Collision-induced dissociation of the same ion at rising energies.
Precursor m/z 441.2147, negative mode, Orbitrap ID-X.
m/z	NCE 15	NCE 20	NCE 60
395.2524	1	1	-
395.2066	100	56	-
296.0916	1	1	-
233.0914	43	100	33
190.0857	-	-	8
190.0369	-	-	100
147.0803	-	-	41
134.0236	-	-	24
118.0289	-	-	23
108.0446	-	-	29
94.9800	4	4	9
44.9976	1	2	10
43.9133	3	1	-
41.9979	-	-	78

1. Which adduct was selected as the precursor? [M+HCOO]-
2. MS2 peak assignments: 190.0369 C9H6N2O3-, 134.0236 C7H4NO2-, 118.0289 C7H4NO-, 108.0446 C6H6NO-, 41.9979 CNO-
3. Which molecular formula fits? C22H28N4O3
4. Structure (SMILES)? CC(C)C(NC(=O)N1CCN(c2ccccc2)CC1)C(=O)Nc1ccc(O)cc1
